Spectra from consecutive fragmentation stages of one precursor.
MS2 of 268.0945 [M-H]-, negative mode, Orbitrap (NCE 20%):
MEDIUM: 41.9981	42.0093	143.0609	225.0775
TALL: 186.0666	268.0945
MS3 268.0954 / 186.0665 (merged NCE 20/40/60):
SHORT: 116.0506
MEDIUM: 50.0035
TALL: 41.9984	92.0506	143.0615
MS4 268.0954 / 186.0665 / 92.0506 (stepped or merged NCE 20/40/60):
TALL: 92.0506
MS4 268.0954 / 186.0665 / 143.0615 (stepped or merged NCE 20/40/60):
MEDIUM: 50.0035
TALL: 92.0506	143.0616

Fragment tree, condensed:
C12H10N7O-, minus C2H2N4 gives C10H8N3O-, minus CHNO gives C9H7N2-
Q: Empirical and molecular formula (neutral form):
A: C12H11N7O
Q: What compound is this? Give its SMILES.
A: O=C(NCc1nn[nH]n1)c1ccn(-c2ccccc2)n1
